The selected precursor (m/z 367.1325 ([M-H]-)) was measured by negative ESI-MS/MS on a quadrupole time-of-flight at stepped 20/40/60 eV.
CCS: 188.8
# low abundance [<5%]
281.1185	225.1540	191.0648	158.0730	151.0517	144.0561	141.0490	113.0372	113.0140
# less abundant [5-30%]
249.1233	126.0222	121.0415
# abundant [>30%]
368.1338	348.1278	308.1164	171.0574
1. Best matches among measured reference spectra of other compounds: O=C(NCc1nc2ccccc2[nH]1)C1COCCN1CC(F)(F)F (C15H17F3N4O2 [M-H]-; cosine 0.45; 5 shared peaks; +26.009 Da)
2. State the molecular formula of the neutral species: C17H24N2O5S
3. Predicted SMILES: C1CS(=O)(=O)CCN1C(=O)C(C)NC(=O)Cc1cc(C)ccc1OC
